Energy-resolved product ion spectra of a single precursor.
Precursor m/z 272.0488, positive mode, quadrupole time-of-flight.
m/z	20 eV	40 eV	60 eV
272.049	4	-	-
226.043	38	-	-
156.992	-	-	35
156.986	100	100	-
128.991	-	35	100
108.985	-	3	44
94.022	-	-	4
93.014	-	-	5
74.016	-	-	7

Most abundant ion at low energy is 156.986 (C7H3ClFO+); at high energy it is 128.991 (C6H3ClF+).
1. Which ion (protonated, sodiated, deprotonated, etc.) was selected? [M+H]+
2. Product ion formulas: 226.043 C11H10ClFNO+, 156.986 C7H3ClFO+, 128.991 C6H3ClF+
3. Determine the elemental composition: C12H11ClFNO3
4. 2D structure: O=C(O)C1CCCN1C(=O)c1cccc(F)c1Cl
